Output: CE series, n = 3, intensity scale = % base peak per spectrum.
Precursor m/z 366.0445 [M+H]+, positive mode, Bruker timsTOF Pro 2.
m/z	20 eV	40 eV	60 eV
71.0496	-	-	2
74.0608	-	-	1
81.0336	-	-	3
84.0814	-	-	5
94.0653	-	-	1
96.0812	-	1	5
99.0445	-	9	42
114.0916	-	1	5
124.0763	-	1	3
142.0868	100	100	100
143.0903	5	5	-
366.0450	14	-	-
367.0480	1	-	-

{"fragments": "142.0868 C7H12NO2+; 99.0445 C5H7O2+", "formula": "C15H16BrN3O3", "smiles": "O=C(O)C1CCCN(Cc2nc(-c3cccc(Br)c3)no2)C1"}
